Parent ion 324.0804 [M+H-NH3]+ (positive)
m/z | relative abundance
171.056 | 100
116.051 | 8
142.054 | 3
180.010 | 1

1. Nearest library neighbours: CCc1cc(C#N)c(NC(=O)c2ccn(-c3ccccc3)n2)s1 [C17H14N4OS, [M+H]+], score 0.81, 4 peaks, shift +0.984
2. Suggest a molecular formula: C17H16N4O2S
3. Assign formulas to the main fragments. 171.056 C10H7N2O+
4. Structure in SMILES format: Cc1sc(NC(=O)c2ccn(-c3ccccc3)n2)c(C(N)=O)c1C
5. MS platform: Bruker timsTOF Pro 2
6. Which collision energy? 40 eV
7. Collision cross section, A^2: 175.9
